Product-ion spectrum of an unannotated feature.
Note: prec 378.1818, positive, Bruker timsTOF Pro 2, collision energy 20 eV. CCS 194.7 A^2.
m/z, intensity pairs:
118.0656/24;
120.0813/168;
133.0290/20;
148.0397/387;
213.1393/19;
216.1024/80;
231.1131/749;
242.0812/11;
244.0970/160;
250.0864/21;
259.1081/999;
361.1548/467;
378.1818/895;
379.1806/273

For [M+H]+ the neutral molecule weighs 378.1818 - 1.0073 = 377.1745.
Formula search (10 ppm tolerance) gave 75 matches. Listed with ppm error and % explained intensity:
C15H23N9OS -0.3 ppm, 92%
C22H23N3O3 +1.5 ppm, 92%
C12H21F2N9O3 +2.6 ppm, 92%
Coverage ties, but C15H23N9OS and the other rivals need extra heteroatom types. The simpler C22H23N3O3 is right (+1.5 ppm; RDBE 13).
Subformula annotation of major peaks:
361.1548 C22H21N2O3+, loss of ammonia (H3N)
259.1081 C14H15N2O3+, loss of C8H9N
231.1131 C13H15N2O2+, loss of C9H9NO
148.0397 C8H6NO2+, loss of C14H18N2O
120.0813 C8H10N+, loss of C14H14N2O3
Substructures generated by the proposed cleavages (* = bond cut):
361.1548 *C(=O)c1cccc(C(=O)N2CCC(C(=O)N3CCc4ccccc43)CC2)c1
259.1081 *C(=O)C1CCN(C(=O)c2cccc(C(N)=O)c2)CC1
231.1131 *C1CCN(C(=O)c2cccc(C(N)=O)c2)CC1
148.0397 *C(=O)c1cccc(C(N)=O)c1
Spectrum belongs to 3-[4-(2,3-dihydro-1H-indole-1-carbonyl)piperidine-1-carbonyl]benzamide (C22H23N3O3); structure given as NC(=O)c1cccc(C(=O)N2CCC(C(=O)N3CCc4ccccc43)CC2)c1.
